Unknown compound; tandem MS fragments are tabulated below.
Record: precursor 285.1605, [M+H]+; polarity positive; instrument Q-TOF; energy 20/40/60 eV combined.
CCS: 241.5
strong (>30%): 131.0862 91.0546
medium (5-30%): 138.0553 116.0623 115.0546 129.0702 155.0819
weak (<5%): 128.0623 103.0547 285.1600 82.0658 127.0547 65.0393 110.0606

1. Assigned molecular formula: C17H20N2O2
2. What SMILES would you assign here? CC(C)c1ocnc1C(=O)NC1CC(c2ccccc2)C1
3. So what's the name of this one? 5-(propan-2-yl)-N-[(1r,3r)-3-phenylcyclobutyl]-1,3-oxazole-4-carboxamide
